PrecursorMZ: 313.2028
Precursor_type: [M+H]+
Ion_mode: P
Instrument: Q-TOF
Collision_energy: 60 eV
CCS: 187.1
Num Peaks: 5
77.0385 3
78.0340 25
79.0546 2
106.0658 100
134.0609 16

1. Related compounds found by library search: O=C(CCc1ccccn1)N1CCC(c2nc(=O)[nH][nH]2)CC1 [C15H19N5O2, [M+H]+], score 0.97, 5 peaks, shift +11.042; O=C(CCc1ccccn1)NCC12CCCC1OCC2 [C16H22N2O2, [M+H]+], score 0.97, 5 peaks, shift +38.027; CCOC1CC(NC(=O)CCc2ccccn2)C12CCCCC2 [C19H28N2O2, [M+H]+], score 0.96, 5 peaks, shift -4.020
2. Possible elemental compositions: C18H24N4O (+1.6 ppm), C8H25FN10S (-4.2 ppm), C11H29N4O4P (+9.2 ppm); 20 CHNOPSFCl formulas within 10 ppm
3. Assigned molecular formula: C18H24N4O
4. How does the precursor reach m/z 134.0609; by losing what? C10H17N3
5. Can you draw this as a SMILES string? CC(C)(C)c1cc2n(n1)CCN(C(=O)CCc1ccccn1)C2
6. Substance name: 1-{2-tert-butyl-4H,5H,6H,7H-pyrazolo[1,5-a]pyrazin-5-yl}-3-(pyridin-2-yl)propan-1-one
